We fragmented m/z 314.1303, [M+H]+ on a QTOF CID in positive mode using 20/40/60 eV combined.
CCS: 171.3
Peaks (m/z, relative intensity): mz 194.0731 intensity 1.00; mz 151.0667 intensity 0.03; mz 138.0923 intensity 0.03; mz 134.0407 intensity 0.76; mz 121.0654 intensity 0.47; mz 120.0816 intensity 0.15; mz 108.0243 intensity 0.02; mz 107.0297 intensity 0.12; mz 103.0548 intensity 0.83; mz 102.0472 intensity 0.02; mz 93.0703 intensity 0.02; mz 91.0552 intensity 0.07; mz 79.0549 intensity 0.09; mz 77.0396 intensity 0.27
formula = C17H16FN3O2
groups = alcohol; nitrile; urea; benzene ring; aryl fluoride
smiles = c1cc(C#N)cc(CNC(=O)NC(CO)c2ccccc2)c1F
